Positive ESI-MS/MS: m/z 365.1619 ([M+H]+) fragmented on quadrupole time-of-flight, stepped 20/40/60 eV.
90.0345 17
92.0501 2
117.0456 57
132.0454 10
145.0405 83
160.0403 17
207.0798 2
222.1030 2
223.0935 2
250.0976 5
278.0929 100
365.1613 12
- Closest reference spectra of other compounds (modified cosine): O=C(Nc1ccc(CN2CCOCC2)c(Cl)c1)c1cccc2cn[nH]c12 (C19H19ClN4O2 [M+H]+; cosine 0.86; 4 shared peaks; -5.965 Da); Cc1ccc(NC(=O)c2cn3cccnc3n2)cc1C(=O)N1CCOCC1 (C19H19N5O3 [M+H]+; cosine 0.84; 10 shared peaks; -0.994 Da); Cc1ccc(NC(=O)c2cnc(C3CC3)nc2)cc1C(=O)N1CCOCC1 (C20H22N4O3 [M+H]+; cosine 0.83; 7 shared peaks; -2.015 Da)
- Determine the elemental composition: C20H20N4O3
- Can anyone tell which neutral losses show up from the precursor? C4H9NO (morpholine) to 278.0929
- SMILES: Cc1ccc(NC(=O)c2ncc3ccccn23)cc1C(=O)N1CCOCC1
